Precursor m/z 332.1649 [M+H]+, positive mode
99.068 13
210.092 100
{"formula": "C19H22FNO3", "smiles": "Cc1cc(C)cc(OCCNC(=O)C(C)Oc2ccccc2F)c1", "instrument": "Orbitrap ID-X", "collision_energy": "NCE 20"}
